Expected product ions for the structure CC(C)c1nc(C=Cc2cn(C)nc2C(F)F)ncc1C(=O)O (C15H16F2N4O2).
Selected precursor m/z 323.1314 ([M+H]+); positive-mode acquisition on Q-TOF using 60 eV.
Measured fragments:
intense [above 30% of base peak]: 77.0394, 80.0503, 94.0655, 137.0516, 144.0562, 164.0625, 180.0576, 181.0660, 182.0716, 193.0690, 194.0719, 195.0782, 196.0874, 207.0686, 223.0981 [C13H11N4+], 267.0886 [C14H11N4O2+]
CCS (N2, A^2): 180.7
